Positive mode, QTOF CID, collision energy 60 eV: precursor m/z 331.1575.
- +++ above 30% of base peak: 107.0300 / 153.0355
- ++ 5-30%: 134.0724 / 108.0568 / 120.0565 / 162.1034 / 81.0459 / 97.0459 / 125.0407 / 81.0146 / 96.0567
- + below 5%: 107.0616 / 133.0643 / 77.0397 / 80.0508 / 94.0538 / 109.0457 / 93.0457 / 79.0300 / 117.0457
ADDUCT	[M+H]+
FORMULA	C17H19FN4O2
SMILES	O=C(NC1CCCN(c2cccnn2)C1)c1ccc(CO)c(F)c1
